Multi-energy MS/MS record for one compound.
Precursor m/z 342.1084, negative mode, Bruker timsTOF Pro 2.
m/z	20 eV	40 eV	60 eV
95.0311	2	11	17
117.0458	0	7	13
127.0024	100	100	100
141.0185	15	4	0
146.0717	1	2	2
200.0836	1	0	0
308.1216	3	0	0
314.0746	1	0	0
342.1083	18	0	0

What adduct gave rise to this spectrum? [M-H]-
What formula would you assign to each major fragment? 141.0185 C7H6FS-, 127.0024 C6H4FS-, 117.0458 C7H5N2-, 95.0311 C6H4F-
So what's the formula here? C18H18FN3OS
Molecular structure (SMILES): CCn1c(CNC(=O)CSc2ccc(F)cc2)nc2ccccc21
